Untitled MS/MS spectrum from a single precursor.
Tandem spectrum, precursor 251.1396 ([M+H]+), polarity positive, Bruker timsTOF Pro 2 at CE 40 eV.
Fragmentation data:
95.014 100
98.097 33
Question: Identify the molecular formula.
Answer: C13H18N2O3
Question: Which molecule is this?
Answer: N-[(1-acetylpiperidin-4-yl)methyl]furan-3-carboxamide
Question: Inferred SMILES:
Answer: CC(=O)N1CCC(CNC(=O)c2ccoc2)CC1
